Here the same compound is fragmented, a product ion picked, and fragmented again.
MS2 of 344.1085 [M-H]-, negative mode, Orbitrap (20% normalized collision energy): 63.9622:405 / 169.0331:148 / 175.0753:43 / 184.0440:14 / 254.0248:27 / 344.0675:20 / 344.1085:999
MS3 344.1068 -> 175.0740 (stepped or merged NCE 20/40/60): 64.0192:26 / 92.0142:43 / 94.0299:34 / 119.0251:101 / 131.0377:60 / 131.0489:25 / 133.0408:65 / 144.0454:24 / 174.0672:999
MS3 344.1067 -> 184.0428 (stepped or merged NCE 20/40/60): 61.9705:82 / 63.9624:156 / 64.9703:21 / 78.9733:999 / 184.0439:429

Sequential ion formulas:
C17H18N3O3S- -(C8H9O2S)-> C9H9N3O-
C17H18N3O3S- -(C9H8N2O)-> C8H10NO2S-
Formula: C17H19N3O3S
Smiles: Cc1cccc(CS(=O)(=O)NCc2ccc(-c3ccnn3C)o2)c1
